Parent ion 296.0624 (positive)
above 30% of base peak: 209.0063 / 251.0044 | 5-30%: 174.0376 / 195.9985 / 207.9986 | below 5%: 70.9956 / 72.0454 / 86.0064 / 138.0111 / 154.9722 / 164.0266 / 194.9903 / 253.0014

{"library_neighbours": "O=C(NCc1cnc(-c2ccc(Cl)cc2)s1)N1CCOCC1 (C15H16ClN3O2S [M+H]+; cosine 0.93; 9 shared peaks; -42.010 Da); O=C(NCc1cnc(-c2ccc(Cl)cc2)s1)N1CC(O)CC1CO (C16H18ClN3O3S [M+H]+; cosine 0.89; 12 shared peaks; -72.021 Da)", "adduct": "[M+H]+", "candidate_formulas": "C13H14ClN3OS (+1.7 ppm), C15H12ClF2NO (-8.2 ppm), C10H14FNO6S (+8.6 ppm), C12H11FN3O3P (+9.9 ppm); 54 CHNOPSFCl formulas within 10 ppm", "formula": "C13H14ClN3OS", "fragments": "251.0044 C11H8ClN2OS+, 207.9986 C10H7ClNS+, 174.0376 C10H8NS+", "groups": "urea; benzene ring; thiazole; aryl chloride", "smiles": "CN(C)C(=O)NCc1cnc(-c2ccc(Cl)cc2)s1", "instrument": "Bruker timsTOF Pro 2", "collision_energy": "40 eV", "ccs": "169.8"}
